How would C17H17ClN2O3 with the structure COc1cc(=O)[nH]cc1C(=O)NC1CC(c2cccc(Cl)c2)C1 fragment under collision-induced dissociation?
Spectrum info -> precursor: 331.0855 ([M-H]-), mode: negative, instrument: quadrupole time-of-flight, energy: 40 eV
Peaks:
81.022 = 11; 109.017 = 60; 123.032 = 7; 124.041 = 100 [C6H6NO2-]; 135.031 = 13; 136.004 = 15 [C6H2NO3-]
137.012 = 34; 149.036 = 4 [C7H5N2O2-]; 150.056 = 5; 151.027 = 4; 163.015 = 7 [C7H3N2O3-]; 177.031 = 24 [C8H5N2O3-]
178.038 = 29 [C8H6N2O3-]; 191.047 = 8 [C9H7N2O3-]; 193.063 = 39 [C9H9N2O3-]; 331.085 = 3 [C17H16ClN2O3-]
